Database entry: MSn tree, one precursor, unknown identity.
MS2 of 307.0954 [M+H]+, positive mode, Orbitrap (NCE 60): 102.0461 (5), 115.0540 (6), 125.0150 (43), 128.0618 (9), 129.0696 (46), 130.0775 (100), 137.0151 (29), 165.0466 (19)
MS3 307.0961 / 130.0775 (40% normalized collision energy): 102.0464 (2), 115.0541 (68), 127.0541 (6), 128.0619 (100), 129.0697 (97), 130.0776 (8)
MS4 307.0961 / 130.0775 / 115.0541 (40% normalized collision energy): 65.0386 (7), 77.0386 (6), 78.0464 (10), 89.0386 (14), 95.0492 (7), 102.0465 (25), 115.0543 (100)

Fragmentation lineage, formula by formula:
C14H16ClN4O2+, minus C4H6ClN4O2 gives C10H10+, minus CH3 gives C9H7+
Q: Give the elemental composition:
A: C14H15ClN4O2
Q: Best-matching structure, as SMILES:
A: c1c(Cl)cccc1C1(C(=O)NCc2n[nH]c(=O)[nH]2)CCC1
